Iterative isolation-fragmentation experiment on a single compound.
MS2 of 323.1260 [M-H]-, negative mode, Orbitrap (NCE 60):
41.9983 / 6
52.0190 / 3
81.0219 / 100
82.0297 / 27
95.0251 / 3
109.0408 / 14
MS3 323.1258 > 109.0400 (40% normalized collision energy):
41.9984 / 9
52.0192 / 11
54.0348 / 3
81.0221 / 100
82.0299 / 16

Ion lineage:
C16H15N6O2- -(C11H10N4O)-> C5H5N2O-
1. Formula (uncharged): C16H16N6O2
2. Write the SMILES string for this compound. Cn1nccc1-c1cncc(CNC(=O)Cn2ncccc2=O)c1
